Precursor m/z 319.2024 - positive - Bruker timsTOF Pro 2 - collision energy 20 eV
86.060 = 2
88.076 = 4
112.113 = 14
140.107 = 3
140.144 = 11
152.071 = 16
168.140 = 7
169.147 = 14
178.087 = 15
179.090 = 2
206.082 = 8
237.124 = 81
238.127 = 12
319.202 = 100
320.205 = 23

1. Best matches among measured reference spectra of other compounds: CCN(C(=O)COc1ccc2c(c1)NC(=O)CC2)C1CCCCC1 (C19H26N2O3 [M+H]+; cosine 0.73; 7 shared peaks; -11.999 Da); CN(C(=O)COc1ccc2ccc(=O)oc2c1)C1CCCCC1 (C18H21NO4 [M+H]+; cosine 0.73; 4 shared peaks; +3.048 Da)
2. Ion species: [M+H]+
3. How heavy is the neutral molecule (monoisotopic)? 318.1943
4. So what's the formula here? C18H26N2O3
5. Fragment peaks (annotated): 237.124 C12H17N2O3+, 206.082 C11H12NO3+, 178.087 C10H12NO2+, 169.147 C10H19NO+, 168.140 C10H18NO+, 152.071 C8H10NO2+, 140.144 C9H18N+, 112.113 C7H14N+
6. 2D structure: C(C)(Oc1ccc(C(=O)NC)cc1)C(=O)N(C)C1CCCCC1
